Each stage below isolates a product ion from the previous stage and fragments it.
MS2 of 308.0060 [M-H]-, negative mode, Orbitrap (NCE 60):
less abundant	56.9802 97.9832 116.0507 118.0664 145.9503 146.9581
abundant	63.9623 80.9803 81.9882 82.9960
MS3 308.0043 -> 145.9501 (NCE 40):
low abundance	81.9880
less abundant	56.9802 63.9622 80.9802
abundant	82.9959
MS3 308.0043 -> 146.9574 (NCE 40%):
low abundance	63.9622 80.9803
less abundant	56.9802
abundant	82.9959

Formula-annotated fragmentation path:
C13H10NO4S2- -(C9H8NO2)-> C4H2O2S2-
C13H10NO4S2- -(C9H7NO2)-> C4H3O2S2-
1. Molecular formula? C13H11NO4S2
2. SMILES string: O=C(O)c1cc(S(=O)(=O)N2CCc3ccccc32)cs1
